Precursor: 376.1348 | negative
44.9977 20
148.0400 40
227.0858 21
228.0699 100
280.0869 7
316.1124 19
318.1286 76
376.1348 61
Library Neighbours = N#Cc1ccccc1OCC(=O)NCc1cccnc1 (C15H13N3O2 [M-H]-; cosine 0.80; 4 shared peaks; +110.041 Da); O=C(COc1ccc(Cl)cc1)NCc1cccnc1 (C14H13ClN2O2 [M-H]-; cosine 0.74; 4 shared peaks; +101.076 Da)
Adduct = [M-H]-
Formula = C18H23N3O4S
Smiles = CCC(C)NS(=O)(=O)c1ccc(OCC(=O)NCc2ccncc2)cc1
Instrument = Orbitrap ID-X
Collision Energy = NCE 20%
